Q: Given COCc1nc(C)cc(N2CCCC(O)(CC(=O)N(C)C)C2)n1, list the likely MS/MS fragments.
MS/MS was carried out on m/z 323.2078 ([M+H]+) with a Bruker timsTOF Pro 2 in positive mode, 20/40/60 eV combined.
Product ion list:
98.060 (int. 122) C5H8NO+, 107.061 (int. 144) C6H7N2+, 166.098 (int. 53) C8H12N3O+, 201.126 (int. 45), 204.114 (int. 63) C11H14N3O+, 232.145 (int. 93) C13H18N3O+, 236.140 (int. 683) C12H18N3O2+, 260.140 (int. 114) C14H18N3O2+, 305.197 (int. 112) C16H25N4O2+, 323.208 (int. 999) C16H27N4O3+
CCS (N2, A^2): 179.6
